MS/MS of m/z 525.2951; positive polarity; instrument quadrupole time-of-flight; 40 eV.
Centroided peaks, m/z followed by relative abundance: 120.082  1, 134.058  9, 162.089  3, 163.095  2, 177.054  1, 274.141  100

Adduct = [2M+Na]+
Formula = C14H21NO3
Smiles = O=C(O)CC1(NC(=O)C2CC=CC2)CCCCC1
Name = 2-[1-(cyclopent-3-ene-1-amido)cyclohexyl]acetic acid
